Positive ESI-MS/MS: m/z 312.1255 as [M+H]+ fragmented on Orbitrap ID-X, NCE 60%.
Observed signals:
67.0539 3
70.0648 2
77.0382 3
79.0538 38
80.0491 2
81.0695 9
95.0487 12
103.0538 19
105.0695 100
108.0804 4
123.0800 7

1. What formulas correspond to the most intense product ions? 108.0804 C7H10N+, 105.0695 C8H9+, 103.0538 C8H7+, 95.0487 C6H7O+, 81.0695 C6H9+, 79.0538 C6H7+, 77.0382 C6H5+
2. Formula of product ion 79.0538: C6H7+
3. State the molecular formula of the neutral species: C15H21NO4S
4. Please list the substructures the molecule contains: carboxylic acid; sulfonamide; benzene ring; pyrrolidine
5. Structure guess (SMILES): Cc1ccc(C)c(S(=O)(=O)N2CCCC2CCC(=O)O)c1
